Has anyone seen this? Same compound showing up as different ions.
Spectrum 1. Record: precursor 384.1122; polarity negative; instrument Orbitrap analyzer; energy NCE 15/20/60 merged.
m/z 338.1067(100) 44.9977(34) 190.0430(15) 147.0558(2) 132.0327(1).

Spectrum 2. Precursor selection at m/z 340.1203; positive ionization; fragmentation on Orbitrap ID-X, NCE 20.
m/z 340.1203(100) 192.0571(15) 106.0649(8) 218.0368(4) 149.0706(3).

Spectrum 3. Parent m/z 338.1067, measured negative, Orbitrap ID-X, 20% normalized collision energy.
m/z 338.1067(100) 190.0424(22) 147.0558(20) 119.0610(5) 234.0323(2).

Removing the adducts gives 339.1140 from 384.1122 as [M+HCOO]-; 339.1130 from 340.1203 as [M+H]+; 339.1140 from 338.1067 as [M-H]-.
{"formula": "C19H18ClN3O", "fragments": "from the [M+H]+ precursor, 218.0368 C12H9ClNO+, 192.0571 C11H11ClN+, 106.0649 C7H8N+", "smiles": "CC(NC(=O)c1cc(-c2ccc(Cl)cc2)cn1C)c1cccnc1", "name": "4-(4-CHLOROPHENYL)-1-METHYL-N-[1-(PYRIDIN-3-YL)ETHYL]-1H-PYRROLE-2-CARBOXAMIDE"}
